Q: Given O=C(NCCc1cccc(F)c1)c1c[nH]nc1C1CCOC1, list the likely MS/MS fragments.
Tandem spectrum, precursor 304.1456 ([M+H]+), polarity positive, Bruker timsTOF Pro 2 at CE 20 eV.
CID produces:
**abundant (>30%)** 119.0608 [C7H7N2+] / 165.0666 [C8H9N2O2+] / 304.1462 [C16H19FN3O2+]
**less abundant (5-30%)** 137.0714 [C7H9N2O+] / 147.0562
**low abundance (<5%)** 135.0554 [C7H7N2O+] / 286.1361 [C16H17FN3O+]
Ion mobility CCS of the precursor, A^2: 169.2
